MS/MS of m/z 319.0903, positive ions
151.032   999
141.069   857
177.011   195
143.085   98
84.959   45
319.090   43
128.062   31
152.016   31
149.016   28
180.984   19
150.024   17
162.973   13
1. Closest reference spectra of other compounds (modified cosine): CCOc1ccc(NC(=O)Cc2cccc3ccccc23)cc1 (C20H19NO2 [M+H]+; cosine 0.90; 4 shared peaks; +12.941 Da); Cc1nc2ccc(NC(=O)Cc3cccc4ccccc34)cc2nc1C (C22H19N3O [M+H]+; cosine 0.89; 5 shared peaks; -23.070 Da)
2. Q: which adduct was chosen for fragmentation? [M+H]+
3. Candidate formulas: C14H17F2O4P (-0.7 ppm), C19H14N2OS (+1.1 ppm), C10H15ClN6O4 (-4.1 ppm), C17H19O2PS (-4.1 ppm), C24H11F (-4.6 ppm); 39 CHNOPSFCl formulas within 5 ppm
4. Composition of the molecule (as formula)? C19H14N2OS
5. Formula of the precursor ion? C19H15N2OS+
6. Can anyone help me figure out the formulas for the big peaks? 177.011 C8H5N2OS+; 151.032 C7H7N2S+; 143.085 C11H11+; 141.069 C11H9+; 128.062 C10H8+
7. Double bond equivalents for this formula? 14
8. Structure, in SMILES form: O=C(Cc1cccc2ccccc12)Nc1ccc2scnc2c1
9. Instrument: Orbitrap ID-X
10. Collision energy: NCE 45%
